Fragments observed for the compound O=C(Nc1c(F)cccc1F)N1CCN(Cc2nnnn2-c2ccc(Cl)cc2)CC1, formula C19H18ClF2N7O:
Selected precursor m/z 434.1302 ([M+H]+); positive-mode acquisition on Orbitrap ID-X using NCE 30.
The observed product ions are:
(99.091 m/z, 100) [C5H11N2+]
(113.070 m/z, 8) [C5H9N2O+]
(254.110 m/z, 86) [C12H14F2N3O+]
